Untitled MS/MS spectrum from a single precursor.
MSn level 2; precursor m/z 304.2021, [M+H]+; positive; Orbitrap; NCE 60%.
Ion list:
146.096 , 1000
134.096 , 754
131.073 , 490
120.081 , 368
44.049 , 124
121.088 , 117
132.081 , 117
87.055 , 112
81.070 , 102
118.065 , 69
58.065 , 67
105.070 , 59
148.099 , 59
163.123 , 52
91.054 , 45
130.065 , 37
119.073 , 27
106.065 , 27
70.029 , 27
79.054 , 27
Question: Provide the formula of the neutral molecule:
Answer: C17H25N3O2
Question: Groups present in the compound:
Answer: alcohol; aniline nitrogen; urea; benzene ring
Question: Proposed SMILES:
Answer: CN1CCN(C(=O)NC2CCC(O)CC2)Cc2ccccc21
